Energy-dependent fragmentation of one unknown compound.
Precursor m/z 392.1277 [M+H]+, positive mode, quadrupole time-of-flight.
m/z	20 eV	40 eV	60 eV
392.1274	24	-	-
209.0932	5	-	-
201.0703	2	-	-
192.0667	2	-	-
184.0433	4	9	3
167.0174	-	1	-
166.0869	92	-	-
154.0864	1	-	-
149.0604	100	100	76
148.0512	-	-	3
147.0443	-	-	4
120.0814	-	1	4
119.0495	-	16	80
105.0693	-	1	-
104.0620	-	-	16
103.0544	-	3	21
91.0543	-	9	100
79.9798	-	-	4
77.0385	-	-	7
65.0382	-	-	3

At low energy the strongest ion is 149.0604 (C9H9O2+), but at high energy 91.0543 (C7H7+) outgrows it.
{"fragments": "166.0869 C9H12NO2+, 149.0604 C9H9O2+, 119.0495 C8H7O+, 104.0620 C8H8+, 103.0544 C8H7+, 91.0543 C7H7+", "formula": "C18H21N3O5S", "smiles": "CC(NC(=O)NCCc1ccc2c(c1)OCO2)c1cccc(S(N)(=O)=O)c1", "name": "3-[2-(1,3-dioxaindan-5-yl)ethyl]-1-[1-(3-sulfamoylphenyl)ethyl]urea"}
